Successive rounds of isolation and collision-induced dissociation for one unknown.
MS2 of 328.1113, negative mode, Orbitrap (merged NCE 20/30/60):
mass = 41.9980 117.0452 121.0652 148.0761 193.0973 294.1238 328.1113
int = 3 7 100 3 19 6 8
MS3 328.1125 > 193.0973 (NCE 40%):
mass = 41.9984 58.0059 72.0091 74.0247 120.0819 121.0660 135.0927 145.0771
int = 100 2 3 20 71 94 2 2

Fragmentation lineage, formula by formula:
C17H18N3O2S- -(C7H5NS)-> C10H13N2O2-
ADDUCT	[M-H]-
FORMULA	C17H19N3O2S
SMILES	c1cccc(NC(=S)NNC(=O)COc2cc(C)ccc2C)c1
